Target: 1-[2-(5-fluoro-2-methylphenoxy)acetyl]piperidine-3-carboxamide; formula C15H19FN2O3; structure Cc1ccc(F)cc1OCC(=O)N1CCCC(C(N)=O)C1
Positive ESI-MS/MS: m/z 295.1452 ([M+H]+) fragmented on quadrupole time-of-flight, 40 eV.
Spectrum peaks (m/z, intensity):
# m/z, I(rel), label
67.054, 12, C5H7+
68.050, 5, C4H6N+
82.065, 8, C5H8N+
83.073, 15, C5H9N+
84.081, 39, C5H10N+
94.065, 100, C6H8N+
96.081, 15, C6H10N+
97.089, 15, C6H11N+
109.045, 65, C7H6F+
110.061, 6, C6H8NO+
111.061, 5, C7H8F+
112.076, 9, C6H10NO+
124.076, 21, 
125.083, 14, C7H11NO+
126.092, 30, C7H12NO+
127.089, 11, C6H11N2O+
139.056, 85, C8H8FO+
141.103, 5, C7H13N2O+
152.071, 100, 
222.130, 6, C13H17FNO+
